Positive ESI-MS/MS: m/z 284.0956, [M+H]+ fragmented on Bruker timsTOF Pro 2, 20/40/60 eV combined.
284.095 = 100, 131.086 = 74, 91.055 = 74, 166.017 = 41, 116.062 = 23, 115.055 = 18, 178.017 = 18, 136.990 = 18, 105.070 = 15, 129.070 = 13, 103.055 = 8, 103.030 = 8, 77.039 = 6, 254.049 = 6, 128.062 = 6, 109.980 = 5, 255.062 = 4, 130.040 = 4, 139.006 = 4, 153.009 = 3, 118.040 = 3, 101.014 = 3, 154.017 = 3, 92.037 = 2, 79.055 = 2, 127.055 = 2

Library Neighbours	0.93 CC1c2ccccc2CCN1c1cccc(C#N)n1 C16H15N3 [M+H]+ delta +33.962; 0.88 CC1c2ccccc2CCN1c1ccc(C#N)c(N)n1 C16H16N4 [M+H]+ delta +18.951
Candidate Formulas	C13H17NO4S (+1.7 ppm), C16H14ClN3 (+2.5 ppm), C6H12ClF2N9 (+3.9 ppm), C9H16F2N3O3P (-5.0 ppm), C12H20Cl2FNO (-8.0 ppm); 26 CHNOPSFCl formulas within 10 ppm
Formula	C16H14ClN3
Smiles	CC1c2ccccc2CCN1c1ncc(C#N)cc1Cl
